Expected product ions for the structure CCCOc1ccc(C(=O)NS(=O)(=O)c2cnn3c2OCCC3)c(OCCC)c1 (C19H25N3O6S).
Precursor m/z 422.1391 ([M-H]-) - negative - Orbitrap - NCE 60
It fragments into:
41.9981 100
77.9650 54
67.0296 52
95.0245 33
79.9568 29
176.0712 25
63.9619 23
123.0557 18
